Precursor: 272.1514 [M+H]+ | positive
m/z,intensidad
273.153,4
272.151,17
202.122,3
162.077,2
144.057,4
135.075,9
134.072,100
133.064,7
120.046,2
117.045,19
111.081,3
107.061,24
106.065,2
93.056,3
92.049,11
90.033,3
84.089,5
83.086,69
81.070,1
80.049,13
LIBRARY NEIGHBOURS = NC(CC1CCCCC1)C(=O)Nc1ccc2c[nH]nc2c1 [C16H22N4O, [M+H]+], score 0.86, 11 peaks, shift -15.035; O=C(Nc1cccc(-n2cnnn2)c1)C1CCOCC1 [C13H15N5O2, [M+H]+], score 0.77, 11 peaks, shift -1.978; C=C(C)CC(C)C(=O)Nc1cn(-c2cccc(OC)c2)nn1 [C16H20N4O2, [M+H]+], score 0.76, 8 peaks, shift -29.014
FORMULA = C14H17N5O
FRAGMENTS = 202.122 C13H16NO+, 111.081 C7H11O+, 93.056 C6H7N+, 92.049 C6H6N+, 90.033 C6H4N+, 83.086 C6H11+, 80.049 C5H6N+
SMILES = O=C(Nc1cccc(-n2cnnn2)c1)C1CCCCC1
INSTRUMENT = Bruker timsTOF Pro 2
COLLISION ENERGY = 40 eV
CCS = 175.5
